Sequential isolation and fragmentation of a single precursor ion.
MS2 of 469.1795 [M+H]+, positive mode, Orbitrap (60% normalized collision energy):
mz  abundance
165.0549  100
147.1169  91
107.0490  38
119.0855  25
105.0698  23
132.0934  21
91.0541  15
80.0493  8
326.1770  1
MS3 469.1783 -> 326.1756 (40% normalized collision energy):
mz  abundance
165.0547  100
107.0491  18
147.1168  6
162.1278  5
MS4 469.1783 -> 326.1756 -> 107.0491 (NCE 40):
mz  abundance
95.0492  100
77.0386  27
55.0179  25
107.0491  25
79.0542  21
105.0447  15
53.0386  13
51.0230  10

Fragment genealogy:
C25H29N2O5S+ -(C5H5NO2S)-> C20H24NO3+ -(C13H17NO2)-> C7H7O+
Q: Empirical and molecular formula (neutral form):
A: C25H28N2O5S
Q: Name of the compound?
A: Evatanepag
Q: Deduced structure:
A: CC(C)(C)c1ccc(CN(Cc2cccc(OCC(=O)O)c2)S(=O)(=O)c2cccnc2)cc1
